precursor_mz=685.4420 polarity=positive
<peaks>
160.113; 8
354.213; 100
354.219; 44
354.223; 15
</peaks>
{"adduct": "[2M+Na]+", "neutral_mass": "331.2260", "formula": "C19H29N3O2", "precursor_ion": "C38H58N6NaO4+", "smiles": "CCN(CC1CCCO1)C(=O)NCc1ccccc1N1CCCC1", "instrument": "Bruker timsTOF Pro 2", "collision_energy": "20/40/60 eV combined", "ccs": "259.9"}
